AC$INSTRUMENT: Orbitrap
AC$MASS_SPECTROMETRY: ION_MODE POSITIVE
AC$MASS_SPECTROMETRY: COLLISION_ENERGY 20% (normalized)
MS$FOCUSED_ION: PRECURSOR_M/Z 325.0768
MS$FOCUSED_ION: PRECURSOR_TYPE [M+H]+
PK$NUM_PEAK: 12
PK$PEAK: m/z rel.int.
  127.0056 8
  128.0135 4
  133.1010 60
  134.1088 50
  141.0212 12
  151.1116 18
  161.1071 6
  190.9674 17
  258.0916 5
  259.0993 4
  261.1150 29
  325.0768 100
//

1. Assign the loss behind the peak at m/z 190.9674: C10H14
2. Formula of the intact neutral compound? C15H17ClN2O2S
3. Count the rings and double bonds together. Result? 8
4. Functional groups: aniline nitrogen, sulfonamide, benzene ring, pyridine, aryl chloride
5. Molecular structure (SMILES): Cc1cc(C)c(C)c(S(=O)(=O)Nc2ccc(Cl)cn2)c1C
6. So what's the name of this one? N-(5-chloro-2-pyridinyl)-2,3,5,6-tetramethylbenzenesulfonamide
